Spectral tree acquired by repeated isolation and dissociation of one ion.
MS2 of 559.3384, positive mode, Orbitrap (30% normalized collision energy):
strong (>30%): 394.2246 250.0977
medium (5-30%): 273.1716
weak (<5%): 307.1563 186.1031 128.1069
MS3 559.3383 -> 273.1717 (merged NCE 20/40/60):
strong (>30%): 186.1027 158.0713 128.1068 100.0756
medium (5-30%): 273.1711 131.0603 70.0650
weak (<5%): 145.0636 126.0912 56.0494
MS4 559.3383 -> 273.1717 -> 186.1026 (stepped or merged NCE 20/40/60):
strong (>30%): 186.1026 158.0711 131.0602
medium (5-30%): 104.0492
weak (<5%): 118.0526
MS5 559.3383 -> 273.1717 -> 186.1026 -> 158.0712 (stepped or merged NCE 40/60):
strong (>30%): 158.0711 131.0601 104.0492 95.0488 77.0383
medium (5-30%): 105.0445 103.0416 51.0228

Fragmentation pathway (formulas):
C32H43N6O3+ -(C17H22N2O2)-> C15H21N4O+
Which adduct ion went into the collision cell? [M+H]+. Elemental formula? C32H42N6O3. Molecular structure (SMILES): Cc1ccc(CCCO)c(NCc2ccc3nc(NCCCN4CCOCC4)n(Cc4nc(C)ccc4O)c3c2)c1.
